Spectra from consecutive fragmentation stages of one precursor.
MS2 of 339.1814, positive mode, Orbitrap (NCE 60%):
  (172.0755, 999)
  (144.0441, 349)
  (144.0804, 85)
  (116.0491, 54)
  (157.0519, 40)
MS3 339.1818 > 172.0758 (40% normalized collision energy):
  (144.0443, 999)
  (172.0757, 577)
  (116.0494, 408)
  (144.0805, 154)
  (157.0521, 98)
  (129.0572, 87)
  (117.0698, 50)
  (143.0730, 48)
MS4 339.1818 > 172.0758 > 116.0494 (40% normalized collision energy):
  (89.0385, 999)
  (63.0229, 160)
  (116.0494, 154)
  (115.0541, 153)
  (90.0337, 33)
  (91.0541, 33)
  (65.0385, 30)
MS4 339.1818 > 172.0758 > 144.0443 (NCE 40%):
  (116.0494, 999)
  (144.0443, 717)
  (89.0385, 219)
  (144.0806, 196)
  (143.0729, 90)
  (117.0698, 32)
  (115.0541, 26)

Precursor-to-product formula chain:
C19H23N4O2+ -(C8H13N3O)-> C11H10NO+ -(C3H4O)-> C8H6N+
C19H23N4O2+ -(C8H13N3O)-> C11H10NO+ -(C2H4)-> C9H6NO+
adduct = [M+H]+
formula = C19H22N4O2
smiles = CCn1cc(C(=O)N2CCCC(c3nc(C)no3)C2)c2ccccc21
